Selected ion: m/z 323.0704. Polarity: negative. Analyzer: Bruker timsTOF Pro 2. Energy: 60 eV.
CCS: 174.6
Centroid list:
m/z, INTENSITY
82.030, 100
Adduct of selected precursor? [M-H]-
Monoisotopic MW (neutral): 324.0780
Which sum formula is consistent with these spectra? C14H16N2O5S
Formula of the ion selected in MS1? C14H15N2O5S-
Peak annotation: 82.030 C4H4NO-
Molecular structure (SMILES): COC(=O)c1cccc(S(=O)(=O)NCc2cc(C)on2)c1C
